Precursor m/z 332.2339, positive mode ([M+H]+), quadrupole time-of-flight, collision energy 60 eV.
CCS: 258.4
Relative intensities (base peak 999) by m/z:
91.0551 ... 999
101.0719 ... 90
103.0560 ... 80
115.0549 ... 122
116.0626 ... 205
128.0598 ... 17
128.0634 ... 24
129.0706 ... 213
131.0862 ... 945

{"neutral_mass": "331.2260", "formula": "C19H29N3O2", "smiles": "N(C(=O)CN(C)CC(=O)NC1CCCc2ccccc21)C(C)(C)C", "name": "N-tert-butyl-2-[methyl({[(1,2,3,4-tetrahydronaphthalen-1-yl)carbamoyl]methyl})amino]acetamide"}
